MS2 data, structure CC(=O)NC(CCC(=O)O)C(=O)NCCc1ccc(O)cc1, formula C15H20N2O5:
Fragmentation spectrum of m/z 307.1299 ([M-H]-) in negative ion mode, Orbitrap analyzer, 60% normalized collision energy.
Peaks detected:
abundant (30-100%) | 41.998 [CNO-]	58.029 [C2H4NO-]	125.072 [C6H9N2O-]
less abundant (5-30%) | 74.024	84.045 [C4H6NO-]	101.072 [C4H9N2O-]	109.040 [C5H5N2O-]	119.050 [C8H7O-]	127.051 [C5H7N2O2-]
low abundance (0-5%) | 44.998 [CHO2-]	83.061 [C4H7N2-]
